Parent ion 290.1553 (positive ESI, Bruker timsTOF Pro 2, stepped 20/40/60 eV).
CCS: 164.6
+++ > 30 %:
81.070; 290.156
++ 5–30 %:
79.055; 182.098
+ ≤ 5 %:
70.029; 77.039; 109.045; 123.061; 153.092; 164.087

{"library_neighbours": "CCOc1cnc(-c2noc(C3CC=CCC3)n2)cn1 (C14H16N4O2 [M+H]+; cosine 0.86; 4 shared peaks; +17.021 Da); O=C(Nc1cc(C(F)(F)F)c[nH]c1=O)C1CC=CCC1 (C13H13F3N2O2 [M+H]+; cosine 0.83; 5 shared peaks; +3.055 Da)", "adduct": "[M+H-NH3]+", "formula": "C17H23FN2O2", "precursor_ion": "C17H21FNO2+", "fragments": "182.098 C10H13FNO+; 164.087 C10H11FN+; 109.045 C7H6F+; 81.070 C6H9+; 79.055 C6H7+", "groups": "amide, primary amine, benzene ring, morpholine, aryl fluoride", "smiles": "NC1CCCC(C(=O)N2CCOC(c3ccccc3F)C2)C1"}
